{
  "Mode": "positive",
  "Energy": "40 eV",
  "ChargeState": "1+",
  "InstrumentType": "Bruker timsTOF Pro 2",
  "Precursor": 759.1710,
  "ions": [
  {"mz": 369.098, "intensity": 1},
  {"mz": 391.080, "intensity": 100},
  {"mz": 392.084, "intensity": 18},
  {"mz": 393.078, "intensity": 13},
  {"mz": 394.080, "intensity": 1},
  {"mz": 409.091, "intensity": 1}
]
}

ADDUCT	[2M+Na]+
FORMULA	C18H16ClF3N2O
